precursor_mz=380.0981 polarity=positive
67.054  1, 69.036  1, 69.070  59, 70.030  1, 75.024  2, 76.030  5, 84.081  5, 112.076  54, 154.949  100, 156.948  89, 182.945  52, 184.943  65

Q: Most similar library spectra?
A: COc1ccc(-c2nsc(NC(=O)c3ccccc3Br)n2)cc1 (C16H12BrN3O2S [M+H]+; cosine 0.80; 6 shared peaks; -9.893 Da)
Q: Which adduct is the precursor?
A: [M+H]+
Q: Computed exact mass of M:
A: 379.0895
Q: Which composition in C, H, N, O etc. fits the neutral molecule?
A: C17H22BrN3O2
Q: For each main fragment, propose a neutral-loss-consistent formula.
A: 154.949 C6H4Br+, 112.076 C6H10NO+, 69.070 C5H9+
Q: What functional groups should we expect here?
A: amide; urea; benzene ring; piperidine; piperazine; aryl bromide
Q: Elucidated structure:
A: O=C(c1cccc(Br)c1)N1CCN(C(=O)N2CCCCC2)CC1
Q: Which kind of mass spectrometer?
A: Bruker timsTOF Pro 2
Q: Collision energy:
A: 60 eV
Q: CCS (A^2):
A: 177.3
